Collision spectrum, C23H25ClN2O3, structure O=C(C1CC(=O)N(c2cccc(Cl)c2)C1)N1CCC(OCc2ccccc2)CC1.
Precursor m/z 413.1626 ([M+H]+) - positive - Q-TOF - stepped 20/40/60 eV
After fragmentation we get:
[84.081, 4] <C5H10N+>, [91.055, 100] <C7H7+>, [117.058, 4] <C8H7N+>, [140.027, 15] <C7H7ClN+>, [166.087, 2] <C9H12NO2+>, [184.098, 13] <C9H14NO3+>, [230.074, 29], [274.145, 5] <C16H20NO3+>, [413.164, 24] <C23H26ClN2O3+>
